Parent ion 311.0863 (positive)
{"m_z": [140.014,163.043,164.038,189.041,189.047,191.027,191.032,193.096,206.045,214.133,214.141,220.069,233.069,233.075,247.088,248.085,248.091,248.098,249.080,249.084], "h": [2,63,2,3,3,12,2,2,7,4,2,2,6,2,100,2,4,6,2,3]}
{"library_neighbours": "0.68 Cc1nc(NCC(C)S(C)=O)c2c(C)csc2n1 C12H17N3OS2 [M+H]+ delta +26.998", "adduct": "[M+Na]+", "candidate_formulas": "C12H20N2O2S2 (+1.6 ppm), C10H22FO4PS (+3.6 ppm), C11H16N2O7 (+4.6 ppm), C20H13FO (+7.1 ppm), C12H12F4N4 (-9.5 ppm); 42 CHNOPSFCl formulas within 10 ppm", "formula": "C12H20N2O2S2", "fragments": "248.098 C11H17N2NaOS+, 247.088 C11H16N2NaOS+, 163.043 C7H10NNaS+", "groups": "amide, thiazole", "smiles": "CC(CNC(=O)c1csc(C(C)(C)C)n1)S(C)=O", "instrument": "Bruker timsTOF Pro 2", "collision_energy": "40 eV", "ccs": "178.4"}
